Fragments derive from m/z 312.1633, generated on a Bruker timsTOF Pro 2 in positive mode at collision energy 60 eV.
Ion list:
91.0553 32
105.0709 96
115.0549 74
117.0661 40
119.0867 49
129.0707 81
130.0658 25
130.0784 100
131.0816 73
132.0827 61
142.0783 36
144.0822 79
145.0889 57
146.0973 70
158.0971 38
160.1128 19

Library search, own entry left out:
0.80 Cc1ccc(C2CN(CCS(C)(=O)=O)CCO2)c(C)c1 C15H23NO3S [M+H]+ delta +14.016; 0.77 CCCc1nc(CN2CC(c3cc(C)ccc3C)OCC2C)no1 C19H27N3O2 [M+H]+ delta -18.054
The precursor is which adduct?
[M+H]+
MolecularFormula:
C16H25NO3S
Annotate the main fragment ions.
144.0822 C10H10N+; 130.0784 C10H10+; 129.0707 C10H9+; 115.0549 C9H7+; 105.0709 C8H9+
Identify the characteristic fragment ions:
91.0553 = benzyl/tropylium
Elucidated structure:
Cc1ccc(C)c(C2CN(CCS(C)(=O)=O)C(C)CO2)c1
Identify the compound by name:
2-(2,5-dimethylphenyl)-4-(2-methanesulfonylethyl)-5-methylmorpholine
